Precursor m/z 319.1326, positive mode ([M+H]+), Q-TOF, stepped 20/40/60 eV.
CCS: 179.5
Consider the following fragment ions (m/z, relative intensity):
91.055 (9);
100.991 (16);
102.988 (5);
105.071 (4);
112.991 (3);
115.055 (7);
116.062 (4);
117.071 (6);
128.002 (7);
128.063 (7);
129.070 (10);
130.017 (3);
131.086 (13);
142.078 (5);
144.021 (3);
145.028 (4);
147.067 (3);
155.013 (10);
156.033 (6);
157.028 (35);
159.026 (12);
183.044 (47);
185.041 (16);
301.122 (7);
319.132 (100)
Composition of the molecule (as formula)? C16H19ClN4O. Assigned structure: Clc1c(N)ncnc1N1CCC(c2ccccc2CO)CC1.
